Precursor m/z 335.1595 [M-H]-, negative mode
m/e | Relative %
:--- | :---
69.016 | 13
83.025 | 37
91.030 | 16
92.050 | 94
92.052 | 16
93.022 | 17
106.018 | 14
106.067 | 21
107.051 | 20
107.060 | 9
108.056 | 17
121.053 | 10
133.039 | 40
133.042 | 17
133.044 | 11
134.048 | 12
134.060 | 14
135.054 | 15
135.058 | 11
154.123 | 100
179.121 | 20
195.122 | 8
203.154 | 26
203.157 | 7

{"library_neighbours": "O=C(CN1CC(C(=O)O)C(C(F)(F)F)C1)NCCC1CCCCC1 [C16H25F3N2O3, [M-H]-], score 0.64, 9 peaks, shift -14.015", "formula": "C15H23F3N2O3", "fragments": "203.154 C13H19N2-; 154.123 C9H16NO-; 134.060 C8H8NO-; 107.051 C7H7O-; 93.022 C5H3NO-; 92.050 C6H6N-; 91.030 C5H3N2-; 83.025 C3H3N2O-", "smiles": "O=C(CN1CC(C(=O)O)C(C(F)(F)F)C1)NCC1CCCCC1", "name": "(3S,4S)-1-{[(cyclohexylmethyl)carbamoyl]methyl}-4-(trifluoromethyl)pyrrolidine-3-carboxylic acid", "instrument": "Bruker timsTOF Pro 2", "collision_energy": "60 eV", "ccs": "176.2"}
